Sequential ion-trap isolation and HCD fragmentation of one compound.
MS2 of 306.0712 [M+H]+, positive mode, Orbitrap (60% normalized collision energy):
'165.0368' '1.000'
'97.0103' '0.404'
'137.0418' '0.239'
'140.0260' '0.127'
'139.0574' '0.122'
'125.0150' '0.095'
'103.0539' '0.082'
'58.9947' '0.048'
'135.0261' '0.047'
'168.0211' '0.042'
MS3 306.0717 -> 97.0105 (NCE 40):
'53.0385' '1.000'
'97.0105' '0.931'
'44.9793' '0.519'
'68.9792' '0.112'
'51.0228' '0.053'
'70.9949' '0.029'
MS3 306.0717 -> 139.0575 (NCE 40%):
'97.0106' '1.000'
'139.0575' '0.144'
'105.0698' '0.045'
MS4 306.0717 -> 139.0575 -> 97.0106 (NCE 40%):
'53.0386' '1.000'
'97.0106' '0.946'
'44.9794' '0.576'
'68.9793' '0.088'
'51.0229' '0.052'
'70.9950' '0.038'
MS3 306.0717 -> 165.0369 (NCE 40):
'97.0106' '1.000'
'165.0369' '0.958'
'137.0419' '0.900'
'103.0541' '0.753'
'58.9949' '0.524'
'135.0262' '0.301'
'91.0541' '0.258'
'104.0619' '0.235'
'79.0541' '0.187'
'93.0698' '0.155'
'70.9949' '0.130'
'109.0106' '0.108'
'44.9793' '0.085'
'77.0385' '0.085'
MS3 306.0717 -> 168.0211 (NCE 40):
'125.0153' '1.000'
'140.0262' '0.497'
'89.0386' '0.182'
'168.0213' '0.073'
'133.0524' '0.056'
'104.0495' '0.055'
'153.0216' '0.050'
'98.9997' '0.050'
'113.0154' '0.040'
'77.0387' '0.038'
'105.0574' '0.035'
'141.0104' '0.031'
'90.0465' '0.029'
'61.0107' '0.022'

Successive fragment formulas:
C16H17ClNOS+ -(C11H12ClNO)-> C5H5S+
C16H17ClNOS+ -(C8H6ClNO)-> C8H11S+ -(C3H6)-> C5H5S+
C16H17ClNOS+ -(C7H8ClN)-> C9H9OS+
C16H17ClNOS+ -(C8H10S)-> C8H7ClNO+
{"formula": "C16H16ClNOS", "name": "N-(5-chloro-2-methylphenyl)-4,5,6,7-tetrahydro-1-benzothiophene-3-carboxamide", "smiles": "Cc1ccc(Cl)cc1NC(=O)c1csc2c1CCCC2"}
